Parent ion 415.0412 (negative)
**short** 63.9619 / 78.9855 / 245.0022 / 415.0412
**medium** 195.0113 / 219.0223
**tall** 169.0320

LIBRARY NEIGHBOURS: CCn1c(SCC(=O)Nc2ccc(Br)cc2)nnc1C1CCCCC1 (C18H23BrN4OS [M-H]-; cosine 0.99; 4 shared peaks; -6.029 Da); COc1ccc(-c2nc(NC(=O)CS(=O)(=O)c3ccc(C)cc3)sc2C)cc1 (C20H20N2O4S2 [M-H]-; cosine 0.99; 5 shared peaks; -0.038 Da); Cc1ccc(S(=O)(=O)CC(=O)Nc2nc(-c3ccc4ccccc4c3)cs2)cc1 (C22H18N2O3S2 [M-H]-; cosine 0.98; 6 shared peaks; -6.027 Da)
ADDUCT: [M-H]-
FORMULA: C19H16N2O5S2
SMILES: Cc1ccc(S(=O)(=O)CC(=O)Nc2nc(-c3ccc4c(c3)OCO4)cs2)cc1
INSTRUMENT: Orbitrap ID-X
COLLISION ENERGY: NCE 30%
